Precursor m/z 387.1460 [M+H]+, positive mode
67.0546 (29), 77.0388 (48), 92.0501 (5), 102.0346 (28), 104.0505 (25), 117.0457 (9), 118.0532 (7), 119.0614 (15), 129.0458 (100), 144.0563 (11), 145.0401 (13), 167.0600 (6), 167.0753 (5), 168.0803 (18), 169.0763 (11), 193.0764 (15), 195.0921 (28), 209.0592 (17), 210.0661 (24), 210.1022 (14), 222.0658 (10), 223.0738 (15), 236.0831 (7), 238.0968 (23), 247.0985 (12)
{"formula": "C22H18N4O3", "smiles": "O=C(O)C1CCC(c2nc3ccccc3c3nc(=O)c(-c4ccccc4)nn23)C1", "name": "3-{2-oxo-3-phenyl-2H-[1,2,4]triazino[2,3-c]quinazolin-6-yl}cyclopentane-1-carboxylic acid", "instrument": "Bruker timsTOF Pro 2", "collision_energy": "60 eV", "ccs": "190.4"}
